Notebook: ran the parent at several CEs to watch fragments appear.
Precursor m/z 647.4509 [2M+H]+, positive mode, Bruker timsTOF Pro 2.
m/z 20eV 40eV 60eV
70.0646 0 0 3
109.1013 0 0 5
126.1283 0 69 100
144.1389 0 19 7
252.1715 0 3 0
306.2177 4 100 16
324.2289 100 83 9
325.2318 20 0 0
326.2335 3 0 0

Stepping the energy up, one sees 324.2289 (C17H30N3O3+) lose its lead to 126.1283 (C8H16N+).
Fragment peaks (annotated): 324.2289 C17H30N3O3+; 306.2177 C17H28N3O2+; 144.1389 C8H18NO+; 126.1283 C8H16N+. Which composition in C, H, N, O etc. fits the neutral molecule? C17H29N3O3. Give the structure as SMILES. Cc1noc(C)c1CCCNC(=O)N1CC(C)(C)OC(C)(C)C1.
